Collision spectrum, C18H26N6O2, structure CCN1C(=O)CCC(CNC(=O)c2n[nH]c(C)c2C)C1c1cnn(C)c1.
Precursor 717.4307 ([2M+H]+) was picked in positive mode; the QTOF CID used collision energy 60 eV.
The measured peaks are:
133.0771	344
149.1080	107
177.1088	307
178.1327	79
208.1443	356
220.1468	999
CCS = 277.7
